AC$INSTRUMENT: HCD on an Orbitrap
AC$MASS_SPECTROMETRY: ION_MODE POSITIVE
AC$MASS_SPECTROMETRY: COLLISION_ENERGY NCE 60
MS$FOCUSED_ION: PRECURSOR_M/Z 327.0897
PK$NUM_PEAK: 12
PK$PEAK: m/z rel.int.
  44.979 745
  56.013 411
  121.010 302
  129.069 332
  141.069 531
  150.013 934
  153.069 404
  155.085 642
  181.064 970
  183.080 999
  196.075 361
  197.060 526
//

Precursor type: [M+H]+. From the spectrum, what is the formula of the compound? C16H14N4O2S. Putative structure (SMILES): c1cc(Oc2ccccc2)ccc1C(=O)CSc1nnnn1C.
